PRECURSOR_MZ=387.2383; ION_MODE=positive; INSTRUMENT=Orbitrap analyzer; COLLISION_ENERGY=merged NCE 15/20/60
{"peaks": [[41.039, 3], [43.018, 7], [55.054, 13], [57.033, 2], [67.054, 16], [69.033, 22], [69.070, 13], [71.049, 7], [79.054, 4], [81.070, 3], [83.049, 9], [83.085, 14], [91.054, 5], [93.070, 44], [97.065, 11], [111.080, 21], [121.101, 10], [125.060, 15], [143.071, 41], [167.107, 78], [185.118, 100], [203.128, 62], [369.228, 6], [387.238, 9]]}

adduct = [M+H]+
formula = C20H34O7
class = Carboxylic acids and derivatives / Dicarboxylic acids and derivatives
smiles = O=C(O)C(C)C1CCC(CC(C)OC(=O)C(C)C2CCC(CC(C)O)O2)O1
